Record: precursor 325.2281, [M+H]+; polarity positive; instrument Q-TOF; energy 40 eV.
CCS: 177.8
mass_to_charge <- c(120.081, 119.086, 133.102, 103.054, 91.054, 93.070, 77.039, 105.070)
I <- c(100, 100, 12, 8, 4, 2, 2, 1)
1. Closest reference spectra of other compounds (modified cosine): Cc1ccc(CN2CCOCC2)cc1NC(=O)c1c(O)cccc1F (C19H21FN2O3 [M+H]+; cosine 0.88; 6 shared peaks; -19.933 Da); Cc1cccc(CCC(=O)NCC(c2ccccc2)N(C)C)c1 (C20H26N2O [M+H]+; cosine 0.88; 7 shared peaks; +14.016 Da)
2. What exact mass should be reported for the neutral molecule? 324.2202
3. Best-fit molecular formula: C21H28N2O
4. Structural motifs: amide, tertiary amine, benzene ring
5. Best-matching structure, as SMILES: Cc1ccc(CCC(=O)NCC(c2ccccc2)N(C)C)c(C)c1
